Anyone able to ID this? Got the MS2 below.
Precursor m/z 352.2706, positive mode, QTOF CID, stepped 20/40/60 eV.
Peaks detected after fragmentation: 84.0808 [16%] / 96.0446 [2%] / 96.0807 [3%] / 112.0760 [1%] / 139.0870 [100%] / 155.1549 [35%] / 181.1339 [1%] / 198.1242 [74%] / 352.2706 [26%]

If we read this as [M+H]+, the neutral should be 352.2706 - 1.0073 = 351.2633 Da.
Mass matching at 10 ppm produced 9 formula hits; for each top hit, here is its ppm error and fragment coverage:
C18H33N5O2 -0.3 ppm, 100%
C13H34ClN9 +2.1 ppm, 54%
C15H34FN5O3 -3.5 ppm, 22%
C16H38N3O3P -5.0 ppm, 22%
C16H32F3N5 +6.7 ppm, 24%
Assigned: C18H33N5O2; ppm error -0.3; rings + double bonds 5.
Product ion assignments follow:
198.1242 C9H16N3O2+, loss of C9H18N2
155.1549 C9H19N2+, loss of C9H15N3O2
139.0870 C7H11N2O+, loss of C11H23N3O
84.0808 C5H10N+, loss of C13H24N4O2; tetrahydropyridinium (piperidine type)
Bond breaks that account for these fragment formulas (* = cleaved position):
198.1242 *C(=O)NC1CCN(CC(=O)NC)CC1
155.1549 *N1CCCC(N2CCCC2)C1
Verdict: CNC(=O)CN1CCC(NC(=O)N2CCCC(N3CCCC3)C2)CC1 (formula C18H33N5O2).
